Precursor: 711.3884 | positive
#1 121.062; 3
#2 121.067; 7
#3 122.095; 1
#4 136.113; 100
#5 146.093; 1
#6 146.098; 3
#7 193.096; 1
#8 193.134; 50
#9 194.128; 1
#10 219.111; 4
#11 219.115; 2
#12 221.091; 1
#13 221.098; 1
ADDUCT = [2M+H]+
FORMULA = C20H25N3O3
FRAGMENTS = 193.134 C11H17N2O+; 136.113 C9H14N+; 121.067 C8H9O+
GROUPS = amide; methoxy; urea; benzene ring
SMILES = COc1cccc(CNC(=O)NCC(=O)Nc2c(C)cc(C)cc2C)c1
INSTRUMENT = Bruker timsTOF Pro 2
COLLISION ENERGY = 60 eV
CCS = 262.7
